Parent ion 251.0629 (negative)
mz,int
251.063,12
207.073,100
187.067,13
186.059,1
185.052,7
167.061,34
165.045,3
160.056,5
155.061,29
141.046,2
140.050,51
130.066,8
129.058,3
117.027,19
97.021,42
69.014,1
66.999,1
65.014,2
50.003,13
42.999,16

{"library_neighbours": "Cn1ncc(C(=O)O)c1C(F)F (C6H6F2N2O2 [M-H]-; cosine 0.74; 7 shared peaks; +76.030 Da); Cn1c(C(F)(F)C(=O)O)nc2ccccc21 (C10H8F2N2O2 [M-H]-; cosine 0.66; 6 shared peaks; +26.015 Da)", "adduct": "[M-H]-", "neutral_mass": "252.0710", "formula": "C12H10F2N2O2", "neutral_losses": "CO2 (carbon dioxide) to 207.073", "rdbe": "8", "smiles": "C(=O)(O)c1cnn(-c2ccccc2C)c1C(F)F", "name": "5-(difluoromethyl)-1-(2-methylphenyl)-1H-pyrazole-4-carboxylic acid", "instrument": "Orbitrap ID-X, MSn scans merged into one pseudo-MS2", "collision_energy": "stepped or merged NCE 15/20/40/60"}
